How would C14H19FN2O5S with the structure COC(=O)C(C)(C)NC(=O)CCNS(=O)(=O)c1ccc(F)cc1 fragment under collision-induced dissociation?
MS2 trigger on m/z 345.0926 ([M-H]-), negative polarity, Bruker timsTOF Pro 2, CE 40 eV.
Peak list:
- 82.067 / 156 <C5H8N->
- 95.031 / 64 <C6H4F->
- 110.041 / 93
- 111.033 / 65
- 126.056 / 999 <C6H8NO2->
- 158.993 / 118 <C6H4FO2S->
- 174.004 / 545 <C6H5FNO2S->
- 227.029 / 41 <C9H8FN2O2S->
Ion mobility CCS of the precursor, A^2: 176.8
